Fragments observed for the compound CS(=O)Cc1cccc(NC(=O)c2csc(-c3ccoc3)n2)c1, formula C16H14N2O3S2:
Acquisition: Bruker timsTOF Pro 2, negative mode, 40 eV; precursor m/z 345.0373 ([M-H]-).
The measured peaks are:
++ [5-30%]: 188.016
+++ [above 30% of base peak]: 281.039 [C15H9N2O2S-]	150.002 [C7H4NOS-]
CCS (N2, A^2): 187.7
